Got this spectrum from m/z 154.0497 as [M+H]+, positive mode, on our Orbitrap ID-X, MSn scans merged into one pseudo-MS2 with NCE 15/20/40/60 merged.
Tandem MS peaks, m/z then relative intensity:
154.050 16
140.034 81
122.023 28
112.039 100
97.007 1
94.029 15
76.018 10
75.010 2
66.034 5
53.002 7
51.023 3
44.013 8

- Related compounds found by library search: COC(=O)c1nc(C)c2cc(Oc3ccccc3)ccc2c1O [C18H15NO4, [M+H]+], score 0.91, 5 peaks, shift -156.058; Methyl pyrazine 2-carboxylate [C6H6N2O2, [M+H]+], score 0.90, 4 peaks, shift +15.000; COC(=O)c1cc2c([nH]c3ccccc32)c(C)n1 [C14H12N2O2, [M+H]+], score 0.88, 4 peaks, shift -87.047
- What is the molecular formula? C7H7NO3
- Propose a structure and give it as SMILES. COC(=O)c1ccc(O)cn1
